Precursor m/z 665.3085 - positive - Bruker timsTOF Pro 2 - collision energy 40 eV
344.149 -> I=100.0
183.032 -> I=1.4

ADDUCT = [2M+Na]+
FORMULA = C18H19N5O
SMILES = C(=O)(Nc1nc2ccccn2n1)NC1C(c2ccccc2)C1(C)C
NAME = rac-3-[(1R,3S)-2,2-dimethyl-3-phenylcyclopropyl]-1-{[1,2,4]triazolo[1,5-a]pyridin-2-yl}urea
